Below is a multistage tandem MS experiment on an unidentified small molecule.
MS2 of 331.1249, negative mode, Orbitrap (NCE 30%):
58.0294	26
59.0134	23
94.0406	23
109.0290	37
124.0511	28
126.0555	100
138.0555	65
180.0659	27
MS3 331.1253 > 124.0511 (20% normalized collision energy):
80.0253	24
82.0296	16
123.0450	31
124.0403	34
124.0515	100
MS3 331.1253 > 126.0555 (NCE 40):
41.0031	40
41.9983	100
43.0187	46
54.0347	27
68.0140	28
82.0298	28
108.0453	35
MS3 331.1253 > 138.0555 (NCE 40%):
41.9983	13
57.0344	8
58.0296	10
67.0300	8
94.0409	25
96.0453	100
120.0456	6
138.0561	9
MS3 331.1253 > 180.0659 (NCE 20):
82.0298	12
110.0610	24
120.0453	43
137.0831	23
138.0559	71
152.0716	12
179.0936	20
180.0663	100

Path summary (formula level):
C12H19N4O7- -(C7H13NO6)-> C5H6N3O-
C12H19N4O7- -(C6H11N3O5)-> C6H8NO2-
C12H19N4O7- -(C5H11N3O5)-> C7H8NO2-
C12H19N4O7- -(C3H9N3O4)-> C9H10NO3-
Which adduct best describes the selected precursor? [M-H]-. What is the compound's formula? C12H20N4O7. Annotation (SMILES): CC(=O)NC1C(N=C(N)N)C=C(C(=O)O)OC1C(O)C(O)CO. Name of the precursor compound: Zanamivir.
